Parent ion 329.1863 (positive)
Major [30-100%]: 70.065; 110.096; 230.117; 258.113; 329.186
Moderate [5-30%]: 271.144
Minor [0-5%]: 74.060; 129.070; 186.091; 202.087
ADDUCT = [M+H]+
CANDIDATE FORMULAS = C19H24N2O3 (+1.0 ppm), C9H22F2N8O3 (+2.2 ppm), C11H28N4O5S (+3.0 ppm), C14H25ClN6O (+3.6 ppm), C14H24F4N2O2 (+5.0 ppm); 20 CHNOPSFCl formulas within 5 ppm
FORMULA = C19H24N2O3
FRAGMENTS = 271.144 C16H19N2O2+, 258.113 C15H16NO3+, 230.117 C14H16NO2+, 202.087 C12H12NO2+, 186.091 C12H12NO+, 110.096 C7H12N+, 74.060 C3H8NO+, 70.065 C4H8N+
SMILES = C(C(O)CN(C)C1CC1)N1C(=O)CC2(CCc3ccccc32)C1=O
INSTRUMENT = Orbitrap ID-X
COLLISION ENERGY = NCE 30%
